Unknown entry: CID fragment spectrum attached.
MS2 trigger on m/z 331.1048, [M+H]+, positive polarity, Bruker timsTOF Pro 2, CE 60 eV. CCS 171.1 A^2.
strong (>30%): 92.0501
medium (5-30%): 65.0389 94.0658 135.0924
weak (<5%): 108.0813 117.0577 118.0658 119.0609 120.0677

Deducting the [M+H]+ adduct from the precursor gives 331.1048 - 1.0073 = 330.0975 Da.
Accurate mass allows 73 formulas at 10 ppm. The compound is C16H18N4S2 (+0.7 ppm, 10 rings plus double bonds).
Candidate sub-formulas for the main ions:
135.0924 C8H11N2+, loss of C8H8N2S2
119.0609 C7H7N2+, loss of C9H12N2S2
94.0658 C6H8N+, loss of C10H11N3S2
92.0501 C6H6N+, loss of C10H13N3S2
These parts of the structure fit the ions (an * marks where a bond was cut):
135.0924 *Cc1cccnc1N(C)C
119.0609 *c1cccnc1N(C)C
94.0658 *Cc1cccnc1*
92.0501 *Cc1cccnc1*
The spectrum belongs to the C16H18N4S2 compound CN(C)c1ncccc1CNCc1csc(-c2cccs2)n1.
